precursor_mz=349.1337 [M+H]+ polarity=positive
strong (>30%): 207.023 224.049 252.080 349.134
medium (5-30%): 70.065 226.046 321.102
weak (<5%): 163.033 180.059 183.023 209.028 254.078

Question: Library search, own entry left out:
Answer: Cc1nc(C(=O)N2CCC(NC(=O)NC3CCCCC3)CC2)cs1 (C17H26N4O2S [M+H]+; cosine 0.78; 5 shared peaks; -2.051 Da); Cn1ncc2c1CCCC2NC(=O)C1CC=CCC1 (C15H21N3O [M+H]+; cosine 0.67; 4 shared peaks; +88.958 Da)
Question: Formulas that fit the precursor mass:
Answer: C13H21FN4O4S (-1.0 ppm), C16H20N4O3S (+2.3 ppm), C10H20ClF3N6O2 (-6.9 ppm), C16H23ClF2N2S (+7.4 ppm), C14H25ClF3O2P (+9.0 ppm); 86 CHNOPSFCl formulas within 10 ppm
Question: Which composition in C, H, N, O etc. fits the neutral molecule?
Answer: C16H20N4O3S
Question: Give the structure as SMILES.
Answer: CCOC(=O)c1sc2nc(C)nc(NC3CCCNC3=O)c2c1C
Question: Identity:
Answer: ethyl 2,5-dimethyl-4-[(2-oxopiperidin-3-yl)amino]thieno[2,3-d]pyrimidine-6-carboxylate
Question: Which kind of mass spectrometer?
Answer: Bruker timsTOF Pro 2
Question: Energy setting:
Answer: stepped 20/40/60 eV
Question: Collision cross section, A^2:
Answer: 184.2
